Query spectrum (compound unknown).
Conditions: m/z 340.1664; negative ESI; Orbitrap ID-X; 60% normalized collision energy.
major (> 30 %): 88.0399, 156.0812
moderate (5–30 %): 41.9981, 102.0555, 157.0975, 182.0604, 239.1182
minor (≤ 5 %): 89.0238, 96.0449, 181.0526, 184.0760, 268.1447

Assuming [M-H]-, what neutral mass results? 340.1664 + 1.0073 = 341.1737 Da.
Neutral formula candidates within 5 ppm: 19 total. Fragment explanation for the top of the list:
C9H21F2N9O3 +0.4 ppm, 96%
C19H23N3O3 -0.8 ppm, 100%
C10H25FN7O3P -1.1 ppm, 98%
C12H20FN9O2 +3.7 ppm, 95%
Equal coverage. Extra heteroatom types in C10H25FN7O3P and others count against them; C19H23N3O3 stands (-0.8 ppm, RDBE 10).
Formulas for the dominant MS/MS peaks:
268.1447 C16H18N3O-, loss of C3H4O2
239.1182 C15H15N2O-, loss of C4H7NO2
182.0604 C12H8NO-, loss of C7H14N2O2
181.0526 C12H7NO-, loss of C7H15N2O2
157.0975 C7H13N2O2-, loss of C12H9NO
156.0812 C11H10N-, loss of C8H12N2O3
102.0555 C4H8NO2-, loss of C15H14N2O
88.0399 C3H6NO2-, loss of C16H16N2O
41.9981 CNO-, loss of C18H22N2O2; cyanate
What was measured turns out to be COCC(=O)N1CCN(C(=O)c2c[nH]cc2Cc2ccccc2)CC1, i.e. C19H23N3O3.
